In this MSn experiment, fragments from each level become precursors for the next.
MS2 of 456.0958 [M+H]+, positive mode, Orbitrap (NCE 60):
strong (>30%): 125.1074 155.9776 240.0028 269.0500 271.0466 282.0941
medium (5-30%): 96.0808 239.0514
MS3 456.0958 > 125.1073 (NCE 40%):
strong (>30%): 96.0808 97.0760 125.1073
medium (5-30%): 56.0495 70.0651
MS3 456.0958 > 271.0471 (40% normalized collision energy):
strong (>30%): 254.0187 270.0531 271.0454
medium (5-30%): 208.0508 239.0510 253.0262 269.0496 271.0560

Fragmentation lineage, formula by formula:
C20H21ClF2N3O3S+ -(C13H8ClF2NO3S)-> C7H13N2+
1. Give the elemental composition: C20H20ClF2N3O3S
2. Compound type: Benzenoids > Benzene and substituted derivatives > Sulfanilides
3. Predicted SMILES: O=C(c1cc(S(=O)(=O)Nc2ccccc2F)c(F)cc1Cl)N1CCN2CCCC2C1
